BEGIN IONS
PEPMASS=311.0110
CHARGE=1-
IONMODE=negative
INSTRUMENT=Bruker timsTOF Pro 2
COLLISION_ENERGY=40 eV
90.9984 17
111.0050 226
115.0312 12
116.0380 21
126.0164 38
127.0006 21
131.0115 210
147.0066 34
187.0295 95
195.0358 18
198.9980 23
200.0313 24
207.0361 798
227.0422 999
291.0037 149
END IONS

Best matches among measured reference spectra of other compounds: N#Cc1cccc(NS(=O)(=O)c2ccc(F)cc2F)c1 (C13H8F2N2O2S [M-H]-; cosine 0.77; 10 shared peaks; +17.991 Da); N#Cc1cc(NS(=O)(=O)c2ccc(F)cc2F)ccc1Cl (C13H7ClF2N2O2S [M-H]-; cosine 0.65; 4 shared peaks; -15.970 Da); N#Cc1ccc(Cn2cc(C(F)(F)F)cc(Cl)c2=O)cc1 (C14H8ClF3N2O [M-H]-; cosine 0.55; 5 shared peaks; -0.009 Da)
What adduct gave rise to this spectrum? [M-H]-
Possible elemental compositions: C13H7F3N2O2S (+0.8 ppm), C11H4N8O2S (+1.6 ppm), C11H14Cl2O6 (+4.9 ppm), C9H16Cl2F2O3S (+5.6 ppm); 93 CHNOPSFCl formulas within 10 ppm
Give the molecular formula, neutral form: C13H7F3N2O2S
Assigned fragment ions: 291.0037 C13H5F2N2O2S-; 131.0115 C6H2F3-; 111.0050 C6HF2-
Give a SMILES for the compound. N#Cc1cccc(NS(=O)(=O)c2c(F)cc(F)cc2F)c1
